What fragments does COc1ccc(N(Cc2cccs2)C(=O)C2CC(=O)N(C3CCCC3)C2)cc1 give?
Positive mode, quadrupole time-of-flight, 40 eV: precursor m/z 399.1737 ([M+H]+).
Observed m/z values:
strong (>30%): 97.0110
medium (5-30%): 98.0968 136.0763
weak (<5%): 99.0071 218.0814
